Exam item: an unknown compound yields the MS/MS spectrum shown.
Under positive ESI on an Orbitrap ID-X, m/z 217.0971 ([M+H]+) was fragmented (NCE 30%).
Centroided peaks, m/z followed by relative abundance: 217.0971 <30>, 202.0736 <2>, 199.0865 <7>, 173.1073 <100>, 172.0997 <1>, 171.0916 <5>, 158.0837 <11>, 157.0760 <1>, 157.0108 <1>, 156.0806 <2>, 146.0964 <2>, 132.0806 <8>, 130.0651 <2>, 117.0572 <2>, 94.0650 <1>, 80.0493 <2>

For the [M+H]+ case the neutral comes to 217.0971 - 1.0073 = 216.0898 Da.
5 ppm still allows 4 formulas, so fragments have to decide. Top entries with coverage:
C12H12N2O2 -0.3 ppm, 99%
C9H16ClF3 +2.6 ppm, 0%
C7H13ClN6 +3.7 ppm, 2%
m/z 173.1073 unexplained by C7H13ClN6; explained by C12H12N2O2 as C11H13N2+.
Fragment-based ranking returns C12H12N2O2; error = -0.3 ppm, RDBE = 8.
Assign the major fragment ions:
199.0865 C12H11N2O+, loss of water (H2O)
173.1073 C11H13N2+, loss of carbon dioxide (CO2)
171.0916 C11H11N2+, loss of formic acid (or H2O + CO) (CH2O2)
158.0837 C10H10N2+, loss of C2H3O2
Interpreted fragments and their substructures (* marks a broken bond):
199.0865 *C(=O)c1cc(C)n(-c2cccnc2)c1C
173.1073 *c1cc(C)n(-c2cccnc2)c1C
171.0916 *c1cc(C)n(-c2cccnc2)c1C
The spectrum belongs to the C12H12N2O2 compound Cc1cc(C(=O)O)c(C)n1-c1cccnc1.
